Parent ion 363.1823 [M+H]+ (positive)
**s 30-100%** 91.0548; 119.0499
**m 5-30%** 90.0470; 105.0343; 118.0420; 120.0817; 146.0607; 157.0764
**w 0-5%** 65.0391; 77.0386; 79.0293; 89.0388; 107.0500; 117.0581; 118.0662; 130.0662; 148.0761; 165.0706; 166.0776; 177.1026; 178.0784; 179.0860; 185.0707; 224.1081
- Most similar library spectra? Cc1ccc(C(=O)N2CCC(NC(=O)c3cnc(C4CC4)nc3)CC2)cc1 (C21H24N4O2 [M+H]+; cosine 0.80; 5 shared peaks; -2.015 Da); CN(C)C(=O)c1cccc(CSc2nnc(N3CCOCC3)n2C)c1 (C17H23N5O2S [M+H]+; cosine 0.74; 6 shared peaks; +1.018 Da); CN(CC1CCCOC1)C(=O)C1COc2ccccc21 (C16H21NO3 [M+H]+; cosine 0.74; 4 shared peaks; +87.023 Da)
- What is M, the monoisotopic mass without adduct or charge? 362.1743
- Provide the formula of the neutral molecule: C21H22N4O2
- What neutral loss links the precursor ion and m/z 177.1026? C11H10N2O
- Diagnostic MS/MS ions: 105.0343 = benzoyl; 91.0548 = benzyl/tropylium
- Putative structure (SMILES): CNC(=O)c1ccc(CN(C)C(=O)c2ccc(Cn3cccn3)cc2)cc1
- What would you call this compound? N-methyl-4-[(N-methyl-1-{4-[(1H-pyrazol-1-yl)methyl]phenyl}formamido)methyl]benzamide
- Which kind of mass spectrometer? Bruker timsTOF Pro 2
- Energy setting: 60 eV
- Collision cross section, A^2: 180.9
